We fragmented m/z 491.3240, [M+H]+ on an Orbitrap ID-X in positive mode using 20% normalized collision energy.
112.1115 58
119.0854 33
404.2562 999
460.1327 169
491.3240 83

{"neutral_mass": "490.3169", "formula": "C27H38N8O", "precursor_ion": "C27H39N8O+", "neutral_losses": "C4H9NO (morpholine) to 404.2562", "rdbe": "13", "smiles": "NC1CCC(Nc2nc(Nc3ccc(CN4CCOCC4)cc3)c3ncn(C4CCCC4)c3n2)CC1", "name": "FLT3-IN-3"}
